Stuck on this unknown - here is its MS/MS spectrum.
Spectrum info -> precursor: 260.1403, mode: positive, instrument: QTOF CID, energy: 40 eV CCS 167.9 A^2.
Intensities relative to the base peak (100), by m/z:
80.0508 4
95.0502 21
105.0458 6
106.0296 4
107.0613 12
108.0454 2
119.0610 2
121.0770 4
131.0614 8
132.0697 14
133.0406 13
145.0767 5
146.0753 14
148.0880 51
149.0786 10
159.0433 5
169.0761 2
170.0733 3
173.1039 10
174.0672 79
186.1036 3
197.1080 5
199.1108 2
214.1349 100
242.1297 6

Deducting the [M+H]+ adduct from the precursor gives 260.1403 - 1.0073 = 259.1330 Da.
10 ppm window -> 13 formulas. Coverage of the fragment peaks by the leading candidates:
C11H18FN3O3 -0.8 ppm, 48%
C12H22NO3P -2.7 ppm, 83%
C14H17N3O2 +3.7 ppm, 95%
C7H14FN9O +9.6 ppm, 70%
With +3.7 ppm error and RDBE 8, C14H17N3O2 fits the fragments better than the alternatives.
Fragment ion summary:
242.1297 C14H16N3O+, loss of water (H2O)
214.1349 C13H16N3+, loss of CH2O2
186.1036 C11H12N3+, loss of C3H6O2
174.0672 C9H8N3O+, loss of C5H10O
148.0880 C8H10N3+, loss of C6H8O2
132.0697 C8H8N2+, loss of C6H10NO2
131.0614 C8H7N2+, loss of C6H11NO2
95.0502 C6H7O+, loss of C8H11N3O
80.0508 C5H6N+, loss of C9H12N2O2
The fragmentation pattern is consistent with Cc1n[nH]c2cc(NC(=O)C3(O)CCCC3)ccc12, formula C14H17N3O2.
